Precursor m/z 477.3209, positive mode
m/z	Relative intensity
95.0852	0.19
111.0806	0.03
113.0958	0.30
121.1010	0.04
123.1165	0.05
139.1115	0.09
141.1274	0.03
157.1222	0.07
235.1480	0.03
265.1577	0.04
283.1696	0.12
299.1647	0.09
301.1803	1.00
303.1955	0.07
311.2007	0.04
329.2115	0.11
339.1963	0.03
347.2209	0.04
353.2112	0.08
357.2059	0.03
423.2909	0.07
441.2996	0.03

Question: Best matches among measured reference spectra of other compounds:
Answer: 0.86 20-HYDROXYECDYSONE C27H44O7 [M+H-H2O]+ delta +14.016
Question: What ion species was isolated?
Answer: [M+H-H2O]+
Question: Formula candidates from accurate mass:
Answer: C28H46O7 (-0.3 ppm), C24H51ClN4S2 (-0.4 ppm), C26H51FO3S2 (-4.4 ppm); 43 CHNOPSFCl formulas within 5 ppm
Question: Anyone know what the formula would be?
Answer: C28H46O7
Question: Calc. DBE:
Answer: 6
Question: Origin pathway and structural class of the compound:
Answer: Terpenoids; Steroids; Ecdysteroids
Question: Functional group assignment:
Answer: ketone, alcohol, steroid-type tetracycle
Question: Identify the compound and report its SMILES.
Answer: CC(CC(O)C(C)(O)C1CCC2(O)C3=CC(=O)C4CC(O)C(O)CC4(C)C3CCC12C)C(C)(C)O
Question: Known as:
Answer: Makisteron-A
Question: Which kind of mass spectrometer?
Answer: Orbitrap ID-X
Question: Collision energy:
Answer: 30% (normalized)
